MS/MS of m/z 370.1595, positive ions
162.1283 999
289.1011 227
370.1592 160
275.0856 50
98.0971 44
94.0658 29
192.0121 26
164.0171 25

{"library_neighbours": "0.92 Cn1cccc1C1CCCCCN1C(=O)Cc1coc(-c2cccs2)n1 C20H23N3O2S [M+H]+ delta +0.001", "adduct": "[M+H]+", "formula": "C20H23N3O2S", "fragments": "289.1011 C15H17N2O2S+, 275.0856 C14H15N2O2S+, 162.1283 C11H16N+", "smiles": "Cn1cccc1C1CCCCCN1C(=O)Cc1csc(-c2ccoc2)n1", "instrument": "Bruker timsTOF Pro 2", "collision_energy": "20 eV", "ccs": "187.3"}
